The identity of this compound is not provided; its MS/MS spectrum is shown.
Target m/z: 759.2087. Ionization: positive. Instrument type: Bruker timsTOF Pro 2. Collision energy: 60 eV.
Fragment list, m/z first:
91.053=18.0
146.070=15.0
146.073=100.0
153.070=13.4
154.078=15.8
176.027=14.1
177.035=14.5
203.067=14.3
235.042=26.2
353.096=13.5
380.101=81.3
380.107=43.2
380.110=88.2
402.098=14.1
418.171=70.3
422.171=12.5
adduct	[2M+H]+
precursor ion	C40H35N6O6S2+
fragments	380.107 C20H18N3O3S+; 146.070 C8H8N3+; 91.053 C7H7+
formula	C20H17N3O3S
smiles	n1(-c2ccccc2)cnnc1SCc1cc(=O)oc2cc(O)c(CC)cc12
